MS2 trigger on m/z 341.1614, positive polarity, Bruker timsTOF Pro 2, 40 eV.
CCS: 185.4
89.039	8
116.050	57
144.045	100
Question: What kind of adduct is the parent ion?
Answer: [M+H]+
Question: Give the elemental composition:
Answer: C18H20N4O3
Question: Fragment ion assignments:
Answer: 144.045 C9H6NO+; 116.050 C8H6N+; 89.039 C7H5+
Question: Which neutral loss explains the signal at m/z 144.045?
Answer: C9H15N3O2
Question: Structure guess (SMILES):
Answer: Cc1noc(C(NC(=O)c2ccc(C#N)cc2C)C2CCOCC2)n1
